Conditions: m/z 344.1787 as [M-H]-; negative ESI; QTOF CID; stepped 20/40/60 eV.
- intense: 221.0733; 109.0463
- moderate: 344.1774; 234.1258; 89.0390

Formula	C19H24FN3O2
Precursor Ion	C19H23FN3O2-
Groups	amide, urea, benzene ring, pyrrolidine, aryl fluoride
Smiles	O=C(Cc1cccc(F)c1)NCCNC(=O)N1CC2CC=CCC2C1
Name	N-{2-[(2,3,3a,4,7,7a-hexahydro-1H-isoindole-2-carbonyl)amino]ethyl}-2-(3-fluorophenyl)acetamide
